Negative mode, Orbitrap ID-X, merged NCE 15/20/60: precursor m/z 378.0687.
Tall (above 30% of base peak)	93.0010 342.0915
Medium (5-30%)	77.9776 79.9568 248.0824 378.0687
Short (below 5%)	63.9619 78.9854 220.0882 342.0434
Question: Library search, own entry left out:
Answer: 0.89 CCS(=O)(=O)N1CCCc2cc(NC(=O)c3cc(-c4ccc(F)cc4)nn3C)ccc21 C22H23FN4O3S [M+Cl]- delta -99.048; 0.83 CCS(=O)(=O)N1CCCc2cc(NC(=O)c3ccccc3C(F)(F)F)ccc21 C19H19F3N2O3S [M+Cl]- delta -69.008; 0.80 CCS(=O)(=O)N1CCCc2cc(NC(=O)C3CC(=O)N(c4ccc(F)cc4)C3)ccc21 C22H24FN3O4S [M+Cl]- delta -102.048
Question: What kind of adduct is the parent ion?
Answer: [M+Cl]-
Question: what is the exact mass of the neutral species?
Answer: 343.0991
Question: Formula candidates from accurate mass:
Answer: C17H17N3O3S (+0.7 ppm), C13H20ClF2NO5 (-1.5 ppm), C12H24Cl2N3O2P (+2.9 ppm), C14H24ClF2NS2 (-4.0 ppm), C16H22ClNO3S (-4.6 ppm); 39 CHNOPSFCl formulas within 5 ppm
Question: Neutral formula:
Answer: C17H17N3O3S
Question: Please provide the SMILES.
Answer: N(Cc1ccc(-n2cnc3ccccc32)cc1)C(=O)CS(C)(=O)=O
